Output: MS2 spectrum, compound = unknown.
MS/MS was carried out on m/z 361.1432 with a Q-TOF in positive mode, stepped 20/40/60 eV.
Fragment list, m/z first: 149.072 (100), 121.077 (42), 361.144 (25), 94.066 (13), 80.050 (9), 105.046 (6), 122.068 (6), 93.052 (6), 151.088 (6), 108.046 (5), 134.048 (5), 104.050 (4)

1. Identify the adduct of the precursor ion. [M+H]+
2. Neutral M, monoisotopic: 360.1353
3. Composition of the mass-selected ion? C18H22ClN4O2+
4. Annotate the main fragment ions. 121.077 C7H9N2+; 104.050 C7H6N+; 94.066 C6H8N+; 80.050 C5H6N+
5. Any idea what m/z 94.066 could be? C6H8N+
6. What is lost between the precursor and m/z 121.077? C11H13ClN2O2
7. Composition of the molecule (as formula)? C18H21ClN4O2
8. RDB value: 10
9. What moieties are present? amide, aniline nitrogen, benzene ring, morpholine, pyrazole, aryl chloride
10. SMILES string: Cn1cc(C2CC2C(=O)Nc2cccc(Cl)c2N2CCOCC2)cn1
11. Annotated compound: (1R,2R)-N-[3-chloro-2-(morpholin-4-yl)phenyl]-2-(1-methyl-1H-pyrazol-4-yl)cyclopropane-1-carboxamide
